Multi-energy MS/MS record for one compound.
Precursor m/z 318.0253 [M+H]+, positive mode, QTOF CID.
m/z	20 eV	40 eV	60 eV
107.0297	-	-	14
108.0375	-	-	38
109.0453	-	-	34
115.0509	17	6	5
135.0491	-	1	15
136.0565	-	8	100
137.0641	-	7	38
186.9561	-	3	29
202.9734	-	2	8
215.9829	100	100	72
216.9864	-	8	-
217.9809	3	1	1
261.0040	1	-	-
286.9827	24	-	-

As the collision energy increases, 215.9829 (C8H8BrFN+) gives way to 136.0565 (C8H7FN+) as the dominant ion.
{"formula": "C11H13BrFN3O2", "smiles": "CNC(=O)NC(=O)CNc1cc(Br)c(F)cc1C"}
